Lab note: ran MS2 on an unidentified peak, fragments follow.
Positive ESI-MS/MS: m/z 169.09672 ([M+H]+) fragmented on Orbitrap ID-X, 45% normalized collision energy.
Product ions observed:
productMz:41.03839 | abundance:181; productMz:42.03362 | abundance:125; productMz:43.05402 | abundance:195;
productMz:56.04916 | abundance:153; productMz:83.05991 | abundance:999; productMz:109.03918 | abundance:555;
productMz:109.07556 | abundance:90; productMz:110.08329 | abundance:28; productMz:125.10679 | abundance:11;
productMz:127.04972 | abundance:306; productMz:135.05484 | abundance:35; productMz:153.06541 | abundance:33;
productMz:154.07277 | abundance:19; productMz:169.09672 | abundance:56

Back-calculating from [M+H]+, 169.09672 - 1.0073 yields a neutral mass of 168.0894 Da.
Only C8H12N2O2 is consistent with the accurate mass at 5 ppm (-2.6 ppm, RDBE 4).
Breaking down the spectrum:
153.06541 C7H9N2O2+, loss of CH4
135.05484 C7H7N2O+, loss of CH6O
127.04972 C5H7N2O2+, loss of propene (C3H6)
109.07556 C6H9N2+, loss of C2H4O2
109.03918 C5H5N2O+, loss of C3H8O
83.05991 C4H7N2+, loss of C4H6O2
43.05402 C3H7+, loss of C5H6N2O2
41.03839 C3H5+, loss of C5H8N2O2
These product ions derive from Cc1[nH]nc(C(C)C)c1C(=O)O, molecular formula C8H12N2O2.
